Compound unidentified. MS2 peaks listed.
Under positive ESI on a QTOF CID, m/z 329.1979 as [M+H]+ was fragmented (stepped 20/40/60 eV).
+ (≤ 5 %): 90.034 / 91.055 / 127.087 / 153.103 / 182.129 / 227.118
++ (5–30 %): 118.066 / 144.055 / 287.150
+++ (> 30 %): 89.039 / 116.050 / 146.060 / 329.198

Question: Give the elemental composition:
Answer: C18H24N4O2
Question: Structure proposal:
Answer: COc1ccc(C#N)cc1CN1CCC2C(C1)NC(=O)N2C(C)C
Question: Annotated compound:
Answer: 3-{[(3aR,7aS)-2-oxo-1-(propan-2-yl)-octahydro-1H-imidazo[4,5-c]pyridin-5-yl]methyl}-4-methoxybenzonitrile
